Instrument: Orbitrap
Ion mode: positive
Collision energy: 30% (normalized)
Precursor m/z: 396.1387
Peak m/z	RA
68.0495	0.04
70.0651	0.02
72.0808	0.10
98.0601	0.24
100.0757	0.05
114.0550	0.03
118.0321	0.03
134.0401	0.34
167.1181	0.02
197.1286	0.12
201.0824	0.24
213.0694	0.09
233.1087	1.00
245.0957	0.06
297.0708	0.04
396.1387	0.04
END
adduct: [M+H]+
formula: C18H22FN3O4S
groups: amide; methoxy; nitrile; sulfonamide; benzene ring; pyrrolidine; aryl fluoride
smiles: C(=O)(C1CC(OC)CN1S(=O)(=O)Cc1cc(C#N)ccc1F)N1CCCC1
name: 4-fluoro-3-({[(2S,4S)-4-methoxy-2-(pyrrolidine-1-carbonyl)pyrrolidin-1-yl]sulfonyl}methyl)benzonitrile
